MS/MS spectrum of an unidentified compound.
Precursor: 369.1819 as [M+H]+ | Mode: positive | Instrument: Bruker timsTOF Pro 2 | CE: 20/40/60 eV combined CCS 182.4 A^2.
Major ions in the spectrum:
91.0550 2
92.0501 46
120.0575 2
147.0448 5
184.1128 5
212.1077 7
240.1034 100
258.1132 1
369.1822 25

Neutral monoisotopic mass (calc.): 368.1736. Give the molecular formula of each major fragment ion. 240.1034 C15H14NO2+, 212.1077 C14H14NO+, 184.1128 C13H14N+, 147.0448 C9H7O2+, 92.0501 C6H6N+. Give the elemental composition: C21H24N2O4. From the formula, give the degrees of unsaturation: 11. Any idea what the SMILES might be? O=C(O)C1CCCN(C(=O)c2cc(C)c(OCc3cccnc3)c(C)c2)C1.
